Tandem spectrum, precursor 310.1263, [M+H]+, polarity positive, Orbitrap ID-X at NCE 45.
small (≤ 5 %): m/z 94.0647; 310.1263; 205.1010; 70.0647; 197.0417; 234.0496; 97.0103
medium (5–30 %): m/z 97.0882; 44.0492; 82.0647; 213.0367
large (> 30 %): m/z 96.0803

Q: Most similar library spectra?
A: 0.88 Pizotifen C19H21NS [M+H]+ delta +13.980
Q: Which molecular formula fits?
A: C19H19NOS
Q: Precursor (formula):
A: C19H20NOS+
Q: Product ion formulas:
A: 213.0367 C13H9OS+; 97.0882 C6H11N+; 96.0803 C6H10N+; 82.0647 C5H8N+; 44.0492 C2H6N+
Q: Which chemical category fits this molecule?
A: Organoheterocyclic compounds > Cycloheptathiophenes
Q: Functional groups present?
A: ketone, tertiary amine, benzene ring, thiophene
Q: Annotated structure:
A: CN1CCC(=C2c3ccccc3CC(=O)c3sccc32)CC1
Q: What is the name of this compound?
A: ketotifen
